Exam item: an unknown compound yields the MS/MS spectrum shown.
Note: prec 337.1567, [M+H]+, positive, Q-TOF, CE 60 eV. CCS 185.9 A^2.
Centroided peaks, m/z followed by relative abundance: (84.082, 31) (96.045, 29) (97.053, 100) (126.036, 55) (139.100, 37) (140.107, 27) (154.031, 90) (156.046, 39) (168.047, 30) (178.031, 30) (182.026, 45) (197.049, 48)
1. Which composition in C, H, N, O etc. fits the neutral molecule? C17H21FN2O4
2. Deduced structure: c1(C(=O)Nc2cc(F)c(OC)cc2OC)oc(CC(C)C)nc1C
